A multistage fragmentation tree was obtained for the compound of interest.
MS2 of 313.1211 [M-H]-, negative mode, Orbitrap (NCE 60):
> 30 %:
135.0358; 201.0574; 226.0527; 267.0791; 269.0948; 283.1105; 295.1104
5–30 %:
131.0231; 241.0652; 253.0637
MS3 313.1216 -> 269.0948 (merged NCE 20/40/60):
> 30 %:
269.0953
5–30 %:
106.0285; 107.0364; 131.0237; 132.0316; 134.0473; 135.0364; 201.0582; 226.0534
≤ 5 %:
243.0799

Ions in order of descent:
C15H14FN6O- -(C2H4O)-> C13H10FN6-
{"formula": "C15H15FN6O", "smiles": "Fc1ccc(Nc2nc(N3CCOCC3)c3[nH]cnc3n2)cc1"}
